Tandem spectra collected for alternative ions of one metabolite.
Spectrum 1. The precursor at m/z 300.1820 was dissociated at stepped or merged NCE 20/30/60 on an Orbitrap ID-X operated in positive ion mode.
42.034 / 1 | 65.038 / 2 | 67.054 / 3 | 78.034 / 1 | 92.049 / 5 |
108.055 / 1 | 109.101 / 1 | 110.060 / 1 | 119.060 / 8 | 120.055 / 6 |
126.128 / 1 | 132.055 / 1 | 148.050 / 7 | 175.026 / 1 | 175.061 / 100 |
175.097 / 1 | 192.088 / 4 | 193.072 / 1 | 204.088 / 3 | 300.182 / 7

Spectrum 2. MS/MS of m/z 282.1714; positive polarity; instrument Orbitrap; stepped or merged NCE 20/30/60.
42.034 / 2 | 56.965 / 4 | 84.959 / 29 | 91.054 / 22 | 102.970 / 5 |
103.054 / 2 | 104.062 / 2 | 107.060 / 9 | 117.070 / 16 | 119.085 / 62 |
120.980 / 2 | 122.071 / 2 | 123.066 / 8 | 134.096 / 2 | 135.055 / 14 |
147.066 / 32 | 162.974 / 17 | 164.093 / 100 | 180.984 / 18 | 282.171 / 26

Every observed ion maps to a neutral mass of 299.1747 from 300.1820 as [M+H]+; 299.1747 from 282.1714 as [M+H-H2O]+.
- Identify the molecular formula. C16H21N5O
- Fragment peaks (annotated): from the [M+H-H2O]+ precursor, 164.093 C7H10N5+, 147.066 C7H7N4+, 91.054 C7H7+
- Proposed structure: Cn1ccc(-c2[nH]ncc2C(=O)NC2CC23CCCCC3)n1
